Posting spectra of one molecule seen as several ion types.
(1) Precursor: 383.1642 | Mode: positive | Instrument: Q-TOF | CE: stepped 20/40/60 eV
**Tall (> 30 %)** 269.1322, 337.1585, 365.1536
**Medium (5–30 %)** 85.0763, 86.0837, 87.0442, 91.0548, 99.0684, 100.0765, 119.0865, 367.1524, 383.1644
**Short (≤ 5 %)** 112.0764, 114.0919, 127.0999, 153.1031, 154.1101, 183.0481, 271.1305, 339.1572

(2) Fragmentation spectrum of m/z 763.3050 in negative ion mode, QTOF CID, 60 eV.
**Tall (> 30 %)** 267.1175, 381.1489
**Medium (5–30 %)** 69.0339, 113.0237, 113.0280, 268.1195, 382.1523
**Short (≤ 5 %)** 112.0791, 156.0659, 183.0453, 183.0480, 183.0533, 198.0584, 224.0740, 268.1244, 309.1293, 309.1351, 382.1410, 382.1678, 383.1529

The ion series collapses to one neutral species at 382.1569 from 383.1642 as [M+H]+; 382.1561 from 763.3050 as [2M-H]-.
FORMULA: C18H26N2O5S
FRAGMENTS: from the [M+H]+ precursor, 365.1536 C18H25N2O4S+, 337.1585 C17H25N2O3S+, 269.1322 C13H21N2O2S+, 87.0442 C4H7O2+, 85.0763 C4H9N2+
SMILES: CC(C)c1ccc(S(=O)(=O)N2CCN(C(=O)CCCC(=O)O)CC2)cc1
NAME: 5-oxo-5-{4-[4-(propan-2-yl)benzenesulfonyl]piperazin-1-yl}pentanoic acid
